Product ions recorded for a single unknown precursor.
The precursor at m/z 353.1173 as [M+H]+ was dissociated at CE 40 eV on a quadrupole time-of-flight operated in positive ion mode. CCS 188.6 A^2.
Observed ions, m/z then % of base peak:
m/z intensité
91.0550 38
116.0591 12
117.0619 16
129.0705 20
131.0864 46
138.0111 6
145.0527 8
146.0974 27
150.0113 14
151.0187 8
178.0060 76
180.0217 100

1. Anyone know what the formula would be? C19H17ClN4O
2. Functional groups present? amide, benzene ring, pyrrolidine, aryl chloride
3. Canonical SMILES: O=C(c1cn(-c2cccc(Cl)c2)nn1)N1CCC(c2ccccc2)C1
